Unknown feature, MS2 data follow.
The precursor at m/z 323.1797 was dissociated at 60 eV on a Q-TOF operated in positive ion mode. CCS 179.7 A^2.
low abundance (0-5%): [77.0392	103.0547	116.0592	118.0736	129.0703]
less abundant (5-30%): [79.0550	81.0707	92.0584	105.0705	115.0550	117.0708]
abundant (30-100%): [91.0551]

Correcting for [M+H]+, the parent compound comes out at 323.1797 - 1.0073 = 322.1724 Da.
formula_candidates=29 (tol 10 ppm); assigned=C17H26N2O2S; error=+2.9 ppm; rdbe=6
Interpreting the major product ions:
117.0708 C9H9+, loss of C8H18N2O2S
115.0550 C9H7+, loss of C8H20N2O2S
105.0705 C8H9+, loss of C9H18N2O2S
91.0551 C7H7+, loss of C10H20N2O2S
81.0707 C6H9+, loss of C11H18N2O2S
Likely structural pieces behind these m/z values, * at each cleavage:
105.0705 *C(*)(C)c1ccccc1
81.0707 *C1CCC(*)(C)C1
Structure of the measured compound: N-[(1-methanesulfonylazetidin-3-yl)methyl]-3-methyl-3-phenylcyclopentan-1-amine, C17H26N2O2S, CC1(c2ccccc2)CCC(NCC2CN(S(C)(=O)=O)C2)C1.
